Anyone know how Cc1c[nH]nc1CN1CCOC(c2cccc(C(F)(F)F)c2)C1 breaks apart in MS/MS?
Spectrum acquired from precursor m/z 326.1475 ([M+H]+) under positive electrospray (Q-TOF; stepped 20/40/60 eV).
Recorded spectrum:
68.050 -> 3 <C4H6N+>; 95.061 -> 100 <C5H7N2+>; 133.045 -> 2 <C9H6F+>; 159.042 -> 2 <C8H6F3+>; 214.084 -> 4 <C11H11F3N+>; 232.095 -> 39 <C11H13F3NO+>; 265.095 -> 7 <C14H12F3N2+>; 326.148 -> 77 <C16H19F3N3O+>
Collision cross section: 178.4
